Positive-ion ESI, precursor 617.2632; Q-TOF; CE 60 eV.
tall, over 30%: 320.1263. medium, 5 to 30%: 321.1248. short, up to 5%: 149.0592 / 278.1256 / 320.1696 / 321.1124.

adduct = [2M+Na]+
formula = C18H19NO3
precursor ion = C36H38N2NaO6+
fragments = 320.1263 C18H19NNaO3+
smiles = Cc1ccc(C(=O)NCc2ccc3c(c2)OCCO3)c(C)c1
